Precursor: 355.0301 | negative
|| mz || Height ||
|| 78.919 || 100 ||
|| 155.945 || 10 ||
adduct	[M-H]-
neutral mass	356.0372
formula	C14H17BrN2O4
diagnostic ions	78.919 = bromide
smiles	O=C(O)CCN(CC1CCCO1)C(=O)c1ccncc1Br
instrument	Bruker timsTOF Pro 2
collision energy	40 eV
ccs	172.0
